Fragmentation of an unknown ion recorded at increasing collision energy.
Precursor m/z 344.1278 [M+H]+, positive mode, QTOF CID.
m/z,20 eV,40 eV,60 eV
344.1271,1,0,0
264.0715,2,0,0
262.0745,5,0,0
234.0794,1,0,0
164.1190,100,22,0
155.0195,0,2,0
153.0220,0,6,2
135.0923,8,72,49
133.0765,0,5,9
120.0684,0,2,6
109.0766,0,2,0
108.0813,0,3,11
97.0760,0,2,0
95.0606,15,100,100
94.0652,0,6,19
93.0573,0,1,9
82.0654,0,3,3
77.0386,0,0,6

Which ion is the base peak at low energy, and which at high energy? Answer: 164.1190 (C9H14N3+) and 95.0606 (C5H7N2+), respectively.
Q: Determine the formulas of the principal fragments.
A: 164.1190 C9H14N3+, 135.0923 C8H11N2+, 108.0813 C7H10N+, 95.0606 C5H7N2+, 94.0652 C6H8N+
Q: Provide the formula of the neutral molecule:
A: C17H18ClN5O
Q: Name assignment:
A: 3-(2-chlorophenyl)-5-{[2-(1-methyl-1H-pyrazol-4-yl)pyrrolidin-1-yl]methyl}-1,2,4-oxadiazole
Q: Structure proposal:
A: Cn1cc(C2CCCN2Cc2nc(-c3ccccc3Cl)no2)cn1
